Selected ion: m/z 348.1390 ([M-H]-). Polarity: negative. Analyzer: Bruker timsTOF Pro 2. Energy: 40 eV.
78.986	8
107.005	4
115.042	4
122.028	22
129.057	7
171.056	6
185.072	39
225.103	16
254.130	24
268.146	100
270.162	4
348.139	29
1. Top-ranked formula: C17H23N3O3S
2. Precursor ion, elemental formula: C17H22N3O3S-
3. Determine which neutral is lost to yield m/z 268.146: CH4O2S
4. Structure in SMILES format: c1cc2cc[nH]c2cc1C(=O)N1CCC(N(CC)S(C)(=O)=O)CC1
